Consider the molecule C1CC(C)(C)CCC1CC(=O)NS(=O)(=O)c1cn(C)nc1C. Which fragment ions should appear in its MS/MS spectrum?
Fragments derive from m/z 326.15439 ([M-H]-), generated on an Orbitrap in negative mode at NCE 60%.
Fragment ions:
strong (>30%): 174.03357
medium (5-30%): 41.99806 77.96491 79.98061 85.04010 95.06100 133.00709 159.02275 326.15506
weak (<5%): 63.96196
